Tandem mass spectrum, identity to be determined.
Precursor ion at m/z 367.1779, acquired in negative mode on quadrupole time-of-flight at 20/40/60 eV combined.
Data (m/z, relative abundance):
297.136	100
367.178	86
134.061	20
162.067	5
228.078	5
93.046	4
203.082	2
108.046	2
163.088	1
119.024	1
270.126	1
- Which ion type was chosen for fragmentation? [M-H]-
- What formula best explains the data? C20H24N4O3
- Resolved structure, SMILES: CC(C)C(=O)Nc1cc(C(=O)N2CCN(c3cccc(O)c3)CC2)ccn1
